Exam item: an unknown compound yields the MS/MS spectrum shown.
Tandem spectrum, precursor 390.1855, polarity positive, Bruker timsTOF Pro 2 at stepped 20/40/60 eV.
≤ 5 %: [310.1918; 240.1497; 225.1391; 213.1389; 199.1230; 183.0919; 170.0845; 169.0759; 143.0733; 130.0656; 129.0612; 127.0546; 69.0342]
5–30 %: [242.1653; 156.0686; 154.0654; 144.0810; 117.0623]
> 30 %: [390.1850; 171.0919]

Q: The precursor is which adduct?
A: [M+H]+
Q: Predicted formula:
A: C20H27N3O3S
Q: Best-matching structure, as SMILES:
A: CC1(C)Cc2c(cnn2-c2ccccc2)CN(C(=O)C(C)CS(C)(=O)=O)C1
